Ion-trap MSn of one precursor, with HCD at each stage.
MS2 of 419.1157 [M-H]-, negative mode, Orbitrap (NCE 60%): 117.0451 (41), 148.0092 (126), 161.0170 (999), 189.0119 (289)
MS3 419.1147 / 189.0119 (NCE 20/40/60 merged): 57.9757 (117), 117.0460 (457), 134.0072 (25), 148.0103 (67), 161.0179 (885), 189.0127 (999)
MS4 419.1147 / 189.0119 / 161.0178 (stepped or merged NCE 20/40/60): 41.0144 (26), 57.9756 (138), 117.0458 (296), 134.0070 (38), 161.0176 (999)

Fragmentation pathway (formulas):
C20H18F3N4OS-, minus C11H13F3N2 gives C9H5N2OS-, minus CO gives C8H5N2S-
- From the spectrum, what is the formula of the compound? C20H19F3N4OS
- Compound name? 2-[(2-oxo-2-{4-[3-(trifluoromethyl)phenyl]-1-piperazinyl}ethyl)sulfanyl]-1H-benzimidazole
- Resolved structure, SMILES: O=C(CSc1nc2ccccc2[nH]1)N1CCN(c2cccc(C(F)(F)F)c2)CC1
